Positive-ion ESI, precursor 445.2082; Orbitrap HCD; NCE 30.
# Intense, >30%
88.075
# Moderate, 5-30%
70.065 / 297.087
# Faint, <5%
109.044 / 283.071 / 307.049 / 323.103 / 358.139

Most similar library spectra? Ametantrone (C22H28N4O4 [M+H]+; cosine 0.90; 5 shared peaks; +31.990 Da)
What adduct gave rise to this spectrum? [M+H]+
Candidate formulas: C22H28N4O6 (+0.1 ppm), C20H28ClF3N6 (-1.5 ppm), C31H25FN2 (+1.7 ppm), C21H31F2N2O4P (+4.4 ppm), C18H36O10S (-4.5 ppm); 74 CHNOPSFCl formulas within 5 ppm
Best-fit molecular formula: C22H28N4O6
Anyone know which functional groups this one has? ketone; phenol; alcohol; secondary amine; aniline nitrogen; benzene ring
Q: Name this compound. mitoxantrone
Proposed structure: C(CNCCO)Nc1ccc(NCCNCCO)c2c1C(=O)c1c(O)ccc(O)c1C2=O
